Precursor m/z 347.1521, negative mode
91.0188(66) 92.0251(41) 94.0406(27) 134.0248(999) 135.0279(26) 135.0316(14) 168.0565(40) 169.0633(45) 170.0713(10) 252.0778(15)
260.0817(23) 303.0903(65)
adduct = [M-H]-
neutral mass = 348.1586
candidate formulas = C20H20N4O2 (+2.2 ppm), C17H24ClF3N2 (+3.9 ppm), C10H26FN4O6P (+5.7 ppm); 63 CHNOPSFCl formulas within 10 ppm
formula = C20H20N4O2
precursor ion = C20H19N4O2-
fragments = 303.0903 C17H11N4O2-, 134.0248 C7H4NO2-, 91.0188 C6H3O-
smiles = c1c(Nc2ncccn2)cccc1C(=O)Nc1cccc(OC(C)C)c1
instrument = Bruker timsTOF Pro 2
collision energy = 60 eV
ccs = 198.6
